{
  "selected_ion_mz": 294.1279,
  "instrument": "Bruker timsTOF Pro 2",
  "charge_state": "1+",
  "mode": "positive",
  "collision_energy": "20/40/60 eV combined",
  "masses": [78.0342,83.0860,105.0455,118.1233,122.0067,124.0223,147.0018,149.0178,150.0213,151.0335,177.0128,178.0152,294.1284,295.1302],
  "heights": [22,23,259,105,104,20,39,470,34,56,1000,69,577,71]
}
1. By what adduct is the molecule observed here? [M+H]+
2. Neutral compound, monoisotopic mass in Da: 293.1198
3. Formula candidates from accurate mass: C14H19N3O2S (+2.8 ppm), C19H16FNO (-3.3 ppm), C6H15F4N7O2 (-5.8 ppm), C7H19F3N5O2P (-7.6 ppm); 27 CHNOPSFCl formulas within 10 ppm
4. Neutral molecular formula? C14H19N3O2S
5. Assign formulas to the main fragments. 177.0128 C8H5N2OS+, 151.0335 C7H7N2S+, 149.0178 C7H5N2S+, 147.0018 C7H3N2S+, 118.1233 C6H16NO+
6. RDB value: 7
7. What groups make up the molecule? amide, alcohol, pyridine, thiophene
8. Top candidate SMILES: CC(C)C(CCO)NC(=O)c1sc2ncccc2c1N
9. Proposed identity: 3-amino-N-(1-hydroxy-4-methylpentan-3-yl)thieno[2,3-b]pyridine-2-carboxamide
